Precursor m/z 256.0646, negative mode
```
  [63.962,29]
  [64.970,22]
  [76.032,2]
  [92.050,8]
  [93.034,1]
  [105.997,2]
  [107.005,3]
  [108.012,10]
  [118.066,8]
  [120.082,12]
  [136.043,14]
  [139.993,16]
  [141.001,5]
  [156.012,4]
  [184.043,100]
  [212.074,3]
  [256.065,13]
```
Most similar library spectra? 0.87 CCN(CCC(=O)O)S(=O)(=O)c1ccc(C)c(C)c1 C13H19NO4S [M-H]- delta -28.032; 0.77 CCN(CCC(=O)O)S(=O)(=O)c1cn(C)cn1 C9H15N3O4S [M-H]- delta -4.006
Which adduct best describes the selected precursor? [M-H]-
Candidate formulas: C11H15NO4S (-1.2 ppm), C9H9F2N5O2 (-2.2 ppm), C8H13F2NO6 (+3.0 ppm), C12H16FNS2 (+4.1 ppm), C11H13ClFN3O (-4.8 ppm); 10 CHNOPSFCl formulas within 5 ppm
Neutral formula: C11H15NO4S
Identify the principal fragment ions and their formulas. 184.043 C8H10NO2S-, 139.993 C6H4O2S-, 136.043 C4H10NO2S-, 64.970 HO2S-, 63.962 O2S-
Putative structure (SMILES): CCN(CC)S(=O)(=O)c1ccc(C(=O)O)cc1
What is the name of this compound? Etebenecid
Which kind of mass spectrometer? Orbitrap ID-X, MSn scans merged into one pseudo-MS2
Energy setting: stepped or merged NCE 20/30/40/60
